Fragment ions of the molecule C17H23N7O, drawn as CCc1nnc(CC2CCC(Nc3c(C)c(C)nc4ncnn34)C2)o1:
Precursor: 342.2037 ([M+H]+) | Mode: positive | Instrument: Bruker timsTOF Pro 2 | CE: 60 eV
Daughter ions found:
109.0513 999
164.0935 902 C7H10N5+
81.0453 691 C4H5N2+
113.0712 345 C5H9N2O+
122.0717 243
67.0549 147 C5H7+
79.0549 87 C6H7+
110.0721 87
81.0703 87 C6H9+
71.0609 83 C3H7N2+
179.1187 73 C10H15N2O+
147.0666 69 C7H7N4+
137.0830 61
85.0516 60
106.0405 44
